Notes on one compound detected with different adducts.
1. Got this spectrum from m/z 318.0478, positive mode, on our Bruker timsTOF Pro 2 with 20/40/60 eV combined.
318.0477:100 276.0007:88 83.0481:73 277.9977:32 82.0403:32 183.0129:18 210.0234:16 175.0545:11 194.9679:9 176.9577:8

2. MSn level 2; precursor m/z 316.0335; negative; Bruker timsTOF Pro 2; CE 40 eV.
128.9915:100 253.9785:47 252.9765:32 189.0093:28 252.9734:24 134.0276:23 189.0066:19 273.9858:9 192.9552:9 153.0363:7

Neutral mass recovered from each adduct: 317.0405 from 318.0478 as [M+H]+, 317.0408 from 316.0335 as [M-H]-.
FORMULA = C12H13ClFN3O2S
FRAGMENTS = from the [M+H]+ precursor, 276.0007 C9H8ClFN3O2S+; 194.9679 C6H5ClFO2S+; 176.9577 C6H3ClFOS+; 82.0403 C3H4N3+
SMILES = CC(C)n1ccc(NS(=O)(=O)c2cccc(Cl)c2F)n1
NAME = 3-chloro-2-fluoro-N-[1-(propan-2-yl)-1H-pyrazol-3-yl]benzene-1-sulfonamide
